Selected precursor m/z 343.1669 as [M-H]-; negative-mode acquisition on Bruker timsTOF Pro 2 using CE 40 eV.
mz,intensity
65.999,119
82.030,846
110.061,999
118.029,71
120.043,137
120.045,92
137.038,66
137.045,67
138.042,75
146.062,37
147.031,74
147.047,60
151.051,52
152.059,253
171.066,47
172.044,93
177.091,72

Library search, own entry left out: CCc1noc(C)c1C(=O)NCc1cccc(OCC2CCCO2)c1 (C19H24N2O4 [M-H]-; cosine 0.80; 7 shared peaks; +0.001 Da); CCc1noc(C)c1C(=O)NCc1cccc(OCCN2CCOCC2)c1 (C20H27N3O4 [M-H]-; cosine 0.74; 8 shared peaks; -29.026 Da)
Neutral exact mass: 344.1736
Which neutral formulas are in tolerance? C19H24N2O4 (+1.7 ppm), C12H29FN4O2S2 (+7.5 ppm), C16H28N2O4S (-8.1 ppm); 50 CHNOPSFCl formulas within 10 ppm
Which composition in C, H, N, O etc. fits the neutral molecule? C19H24N2O4
Proposed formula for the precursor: C19H23N2O4-
Notes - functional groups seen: amide; benzene ring
Suggested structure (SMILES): CCc1noc(C)c1C(=O)NCc1ccc(OCC2CCCO2)cc1
Name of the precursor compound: 3-ethyl-5-methyl-N-({4-[(oxolan-2-yl)methoxy]phenyl}methyl)-1,2-oxazole-4-carboxamide
